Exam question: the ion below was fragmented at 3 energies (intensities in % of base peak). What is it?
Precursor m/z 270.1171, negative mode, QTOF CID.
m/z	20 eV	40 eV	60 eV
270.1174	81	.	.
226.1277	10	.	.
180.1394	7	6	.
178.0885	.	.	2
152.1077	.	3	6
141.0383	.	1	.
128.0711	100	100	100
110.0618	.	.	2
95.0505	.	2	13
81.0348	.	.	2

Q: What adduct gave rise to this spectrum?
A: [M-H]-
Q: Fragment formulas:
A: 128.0711 C6H10NO2-, 95.0505 C6H7O-
Q: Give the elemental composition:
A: C13H21NO3S
Q: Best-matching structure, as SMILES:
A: O=C(O)C1CCCCN1C(=O)CC1CCSCC1
